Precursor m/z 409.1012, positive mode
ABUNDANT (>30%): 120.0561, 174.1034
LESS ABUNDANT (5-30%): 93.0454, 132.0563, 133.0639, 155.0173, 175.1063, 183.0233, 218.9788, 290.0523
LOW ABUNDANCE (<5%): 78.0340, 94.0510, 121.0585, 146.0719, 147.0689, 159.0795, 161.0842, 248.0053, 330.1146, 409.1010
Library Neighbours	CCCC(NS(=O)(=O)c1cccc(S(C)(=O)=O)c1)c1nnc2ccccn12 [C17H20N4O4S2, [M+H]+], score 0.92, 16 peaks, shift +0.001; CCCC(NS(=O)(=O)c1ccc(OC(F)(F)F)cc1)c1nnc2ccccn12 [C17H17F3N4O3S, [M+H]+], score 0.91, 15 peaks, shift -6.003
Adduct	[M+H]+
Candidate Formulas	C17H20N4O4S2 (+3.3 ppm), C18H16F3N4O2P (-5.8 ppm), C11H25ClN4O6S2 (+8.6 ppm); 226 CHNOPSFCl formulas within 10 ppm
Formula	C17H20N4O4S2
Fragments	290.0523 C11H16NO4S2+, 174.1034 C10H12N3+, 155.0173 C7H7O2S+, 132.0563 C7H6N3+, 120.0561 C6H6N3+
Smiles	CCCC(NS(=O)(=O)c1ccc(S(C)(=O)=O)cc1)c1nnc2ccccn12
Instrument	Bruker timsTOF Pro 2
Collision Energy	40 eV
Ccs	182.9
